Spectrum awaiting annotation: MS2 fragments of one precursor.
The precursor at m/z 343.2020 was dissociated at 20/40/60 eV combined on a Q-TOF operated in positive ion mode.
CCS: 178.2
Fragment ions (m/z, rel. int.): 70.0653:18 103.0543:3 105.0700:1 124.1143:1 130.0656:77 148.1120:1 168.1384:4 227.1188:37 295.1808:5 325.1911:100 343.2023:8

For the [M+H]+ case the neutral comes to 343.2020 - 1.0073 = 342.1947 Da.
Searched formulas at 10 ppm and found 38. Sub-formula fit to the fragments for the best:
C20H26N2O3 +1.1 ppm, 100%
C13H32ClN4O2P -1.2 ppm, 96%
C14H27N6O2P +4.1 ppm, 85%
Looks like C20H26N2O3 is the answer: fragments fit, +1.1 ppm, RDBE 9.
MS2 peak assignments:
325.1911 C20H25N2O2+, loss of water (H2O)
295.1808 C19H23N2O+, loss of CH4O2
227.1188 C14H15N2O+, loss of C6H12O2
168.1384 C10H18NO+, loss of C10H9NO2
130.0656 C9H8N+, loss of C11H19NO3; indolylmethyl (quinolinium)
103.0543 C8H7+, loss of C12H20N2O3
70.0653 C4H8N+, loss of C16H19NO3; pyrrolinium (proline/pyrrolidine immonium)
Cleaved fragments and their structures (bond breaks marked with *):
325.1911 *C1(C)CCOCC1C1CCCN1C(=O)Cc1c[nH]c2ccccc12
227.1188 *C1CCCN1C(=O)Cc1c[nH]c2ccccc12
168.1384 *N1CCCC1C1COCCC1(*)C
130.0656 *Cc1c[nH]c2ccccc12
Our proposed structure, C1CC(C2COCCC2(C)O)N(C(=O)Cc2c[nH]c3ccccc23)C1, matches the formula C20H26N2O3.
